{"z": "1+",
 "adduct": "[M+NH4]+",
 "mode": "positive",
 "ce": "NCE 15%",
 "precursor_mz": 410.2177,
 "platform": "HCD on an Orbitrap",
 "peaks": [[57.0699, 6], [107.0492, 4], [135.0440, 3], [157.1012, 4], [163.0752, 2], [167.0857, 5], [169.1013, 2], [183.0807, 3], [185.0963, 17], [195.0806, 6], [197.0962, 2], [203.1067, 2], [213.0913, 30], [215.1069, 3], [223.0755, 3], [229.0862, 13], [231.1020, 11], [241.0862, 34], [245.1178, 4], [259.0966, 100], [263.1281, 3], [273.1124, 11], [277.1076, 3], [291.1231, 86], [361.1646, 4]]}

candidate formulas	C19H28ClF3N2O (-0.9 ppm), C21H28O7 (+0.9 ppm), C15H29F4N2O3P (-3.4 ppm), C14H31ClF2N4O2S (+3.7 ppm); 50 CHNOPSFCl formulas within 5 ppm
formula	C21H28O7
fragments	291.1231 C16H19O5+, 259.0966 C15H15O4+, 241.0862 C15H13O3+, 213.0913 C14H13O2+, 185.0963 C13H13O+
class	Terpene lactones
smiles	C=C1C(=O)OC2C=C(CO)CCC=C(C=O)C(OC)C(OC(=O)C(C)CC)C12
